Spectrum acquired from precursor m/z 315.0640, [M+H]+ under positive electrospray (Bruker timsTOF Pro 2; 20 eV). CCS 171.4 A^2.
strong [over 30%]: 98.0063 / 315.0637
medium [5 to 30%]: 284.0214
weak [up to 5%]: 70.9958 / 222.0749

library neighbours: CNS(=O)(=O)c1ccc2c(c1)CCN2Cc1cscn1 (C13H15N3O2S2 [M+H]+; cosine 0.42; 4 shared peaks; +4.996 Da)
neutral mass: 314.0559
formula: C13H15FN2O2S2
precursor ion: C13H16FN2O2S2+
fragments: 284.0214 C12H11FNO2S2+, 98.0063 C4H4NS+
smiles: CN(Cc1cscn1)S(=O)(=O)c1cc(C)c(F)c(C)c1
name: 4-fluoro-N,3,5-trimethyl-N-[(1,3-thiazol-4-yl)methyl]benzene-1-sulfonamide
